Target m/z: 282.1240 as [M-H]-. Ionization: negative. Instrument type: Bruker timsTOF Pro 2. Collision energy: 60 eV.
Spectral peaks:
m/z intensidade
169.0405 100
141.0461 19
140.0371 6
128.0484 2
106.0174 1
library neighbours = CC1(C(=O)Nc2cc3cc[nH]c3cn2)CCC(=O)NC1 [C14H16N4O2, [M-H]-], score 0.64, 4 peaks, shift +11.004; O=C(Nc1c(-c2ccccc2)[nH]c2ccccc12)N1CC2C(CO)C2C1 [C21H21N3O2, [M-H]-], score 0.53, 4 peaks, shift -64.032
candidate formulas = C16H17N3O2 (-2.8 ppm), C11H20F3N3S (-6.1 ppm), C14H22NO3P (-8.7 ppm); 21 CHNOPSFCl formulas within 10 ppm
formula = C16H17N3O2
fragments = 169.0405 C10H5N2O-; 141.0461 C9H5N2-; 140.0371 C9H4N2-
groups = amide; nitrile; benzene ring; pyridine
smiles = CC(C)CNC(=O)Cn1cc(C#N)c2ccccc2c1=O
